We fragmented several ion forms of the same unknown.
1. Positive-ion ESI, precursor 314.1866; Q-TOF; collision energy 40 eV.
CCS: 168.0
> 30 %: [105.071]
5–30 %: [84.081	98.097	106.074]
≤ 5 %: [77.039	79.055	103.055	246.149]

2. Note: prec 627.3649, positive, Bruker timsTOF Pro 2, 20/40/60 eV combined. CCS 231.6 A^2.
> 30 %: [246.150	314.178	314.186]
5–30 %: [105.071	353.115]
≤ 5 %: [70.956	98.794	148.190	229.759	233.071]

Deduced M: 313.1793 from 314.1866 as [M+H]+, 313.1788 from 627.3649 as [2M+H]+.
{"formula": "C18H23N3O2", "fragments": "from the [2M+H]+ precursor, 314.186 C18H24N3O2+; 246.150 C15H20NO2+; 105.071 C8H9+", "smiles": "O=C(COCCc1ccccc1)N1CCCC(n2ccnc2)C1"}
